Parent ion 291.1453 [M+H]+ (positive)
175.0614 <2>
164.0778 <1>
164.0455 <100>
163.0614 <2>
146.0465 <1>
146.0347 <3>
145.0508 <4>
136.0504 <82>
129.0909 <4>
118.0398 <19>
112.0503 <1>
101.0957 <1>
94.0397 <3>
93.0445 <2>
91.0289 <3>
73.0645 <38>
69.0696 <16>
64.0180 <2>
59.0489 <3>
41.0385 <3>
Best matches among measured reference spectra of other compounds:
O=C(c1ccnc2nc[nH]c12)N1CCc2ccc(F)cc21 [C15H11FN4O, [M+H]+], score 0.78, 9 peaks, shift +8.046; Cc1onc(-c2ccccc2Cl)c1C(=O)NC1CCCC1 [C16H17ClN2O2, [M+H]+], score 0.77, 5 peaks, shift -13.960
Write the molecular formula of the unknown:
C14H18N4O3
Determine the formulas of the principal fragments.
145.0508 C7H5N4+, 129.0909 C7H13O2+, 118.0398 C6H4N3+, 73.0645 C4H9O+, 69.0696 C5H9+
What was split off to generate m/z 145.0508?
C7H14O3
Translate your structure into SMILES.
COC(=O)C(C)(C)CCNC(=O)c1ccnc2nc[nH]c12
Which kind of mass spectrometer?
Orbitrap ID-X
Which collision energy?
NCE 60
